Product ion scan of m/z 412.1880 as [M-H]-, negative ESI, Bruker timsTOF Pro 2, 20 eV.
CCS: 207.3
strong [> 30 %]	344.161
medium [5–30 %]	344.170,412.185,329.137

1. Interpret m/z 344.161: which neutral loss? C4H4O
2. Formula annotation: C22H27N3O5
3. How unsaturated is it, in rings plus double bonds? 11
4. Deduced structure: CCOc1ccccc1C(=O)N1CCC(NC(=O)CN(C)C(=O)c2ccco2)CC1
